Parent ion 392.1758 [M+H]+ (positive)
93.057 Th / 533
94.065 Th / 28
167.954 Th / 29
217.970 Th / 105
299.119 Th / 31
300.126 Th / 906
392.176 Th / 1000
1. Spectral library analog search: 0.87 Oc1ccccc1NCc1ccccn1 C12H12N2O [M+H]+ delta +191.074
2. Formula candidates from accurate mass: C26H21N3O (+0.2 ppm), C12H24F3N5O6 (+1.7 ppm), C17H30ClN3O3S (-2.9 ppm), C11H19F6N9 (+4.5 ppm), C14H25N5O8 (-4.6 ppm); 51 CHNOPSFCl formulas within 5 ppm
3. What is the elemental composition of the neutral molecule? C26H21N3O
4. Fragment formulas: 300.126 C20H16N2O+; 299.119 C20H15N2O+; 93.057 C6H7N+
5. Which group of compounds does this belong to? Organoheterocyclic compounds / Indoles and derivatives
6. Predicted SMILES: O=C1N(c2ccccc2)c2ccccc2C1(Cc1ccncc1)Cc1ccncc1
7. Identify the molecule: Linopirdine
8. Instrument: Orbitrap ID-X
9. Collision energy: 20% (normalized)
